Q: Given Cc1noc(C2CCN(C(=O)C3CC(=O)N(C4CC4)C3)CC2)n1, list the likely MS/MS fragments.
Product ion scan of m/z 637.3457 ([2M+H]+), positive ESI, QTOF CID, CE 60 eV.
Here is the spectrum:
m/z	Abundance	ion
250.1188	999	C12H16N3O3+
290.1498	737	C15H20N3O3+
70.0654	707	C4H8N+
262.1190	311	C13H16N3O3+
194.0929	262	C9H12N3O2+
168.1134	241	C8H14N3O+
262.1544	99	C14H20N3O2+
319.1760	88	C16H23N4O3+
222.1218	70	C11H16N3O2+
125.0602	40	C7H9O2+
291.1435	38	C14H19N4O3+
97.0637	29	C6H9O+
179.0806	27	C9H11N2O2+
152.0711	26	C8H10NO2+
Ion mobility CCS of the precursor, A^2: 247.9
